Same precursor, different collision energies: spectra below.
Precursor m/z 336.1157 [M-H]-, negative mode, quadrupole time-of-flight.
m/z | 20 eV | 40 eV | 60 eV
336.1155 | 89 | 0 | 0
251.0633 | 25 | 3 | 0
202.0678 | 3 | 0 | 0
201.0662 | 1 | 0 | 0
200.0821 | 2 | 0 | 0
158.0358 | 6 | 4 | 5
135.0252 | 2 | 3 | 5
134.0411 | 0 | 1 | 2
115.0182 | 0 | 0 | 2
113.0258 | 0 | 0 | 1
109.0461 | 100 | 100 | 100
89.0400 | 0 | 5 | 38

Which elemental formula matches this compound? C19H16FN3O2
Structure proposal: O=C(Cc1cccc(F)c1)Nc1cccc(-c2noc(C3CC3)n2)c1
